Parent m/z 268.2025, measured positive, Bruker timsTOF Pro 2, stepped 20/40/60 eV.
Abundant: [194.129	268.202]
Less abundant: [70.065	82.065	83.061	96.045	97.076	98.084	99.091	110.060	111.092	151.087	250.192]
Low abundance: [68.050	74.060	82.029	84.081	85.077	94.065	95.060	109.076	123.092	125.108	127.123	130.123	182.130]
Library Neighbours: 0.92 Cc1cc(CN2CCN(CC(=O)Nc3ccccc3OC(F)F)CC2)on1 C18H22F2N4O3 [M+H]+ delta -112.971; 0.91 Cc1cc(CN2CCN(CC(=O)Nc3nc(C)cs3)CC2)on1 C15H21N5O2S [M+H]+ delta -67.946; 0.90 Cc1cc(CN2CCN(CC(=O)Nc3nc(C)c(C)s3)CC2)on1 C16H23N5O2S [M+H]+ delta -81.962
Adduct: [M+H]+
Candidate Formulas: C7H25N9S (-0.5 ppm), C14H25N3O2 (+2.0 ppm), C9H26ClN7 (+5.2 ppm); 5 CHNOPSFCl formulas within 10 ppm
Formula: C14H25N3O2
Fragments: 194.129 C10H16N3O+; 151.087 C8H11N2O+; 111.092 C6H11N2+; 98.084 C5H10N2+; 96.045 C5H6NO+
Rdbe: 4
Smiles: Cc1cc(CN2CCN(CCC(C)(C)O)CC2)on1
